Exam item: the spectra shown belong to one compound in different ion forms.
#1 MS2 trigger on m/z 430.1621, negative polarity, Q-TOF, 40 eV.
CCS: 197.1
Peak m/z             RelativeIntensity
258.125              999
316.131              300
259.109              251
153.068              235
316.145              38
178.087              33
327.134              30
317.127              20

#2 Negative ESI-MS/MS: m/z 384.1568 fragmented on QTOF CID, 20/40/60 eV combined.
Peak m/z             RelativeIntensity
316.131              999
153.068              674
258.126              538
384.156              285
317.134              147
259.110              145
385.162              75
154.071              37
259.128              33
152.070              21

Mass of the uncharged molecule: 385.1639 from 430.1621 as [M+HCOO]-, 385.1641 from 384.1568 as [M-H]-.
{"formula": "C20H23N3O5", "fragments": "from the [M-H]- precursor, 316.131 C16H18N3O4-; 259.110 C14H15N2O3-; 258.126 C14H16N3O2-; 153.068 C7H9N2O2-", "name": "N-{[3-(carbamoylmethoxy)phenyl]methyl}-1-(furan-2-carbonyl)piperidine-2-carboxamide", "smiles": "c1ccc(OCC(N)=O)cc1CNC(=O)C1CCCCN1C(=O)c1ccco1"}
